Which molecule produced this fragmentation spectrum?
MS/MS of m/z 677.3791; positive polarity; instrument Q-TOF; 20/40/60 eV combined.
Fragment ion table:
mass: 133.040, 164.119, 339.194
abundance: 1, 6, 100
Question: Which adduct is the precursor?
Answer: [2M+H]+
Question: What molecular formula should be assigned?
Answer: C18H22N6O
Question: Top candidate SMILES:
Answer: CC1c2nnc(C3CCCC3)n2CCN1C(=O)c1cc(C#N)cn1C
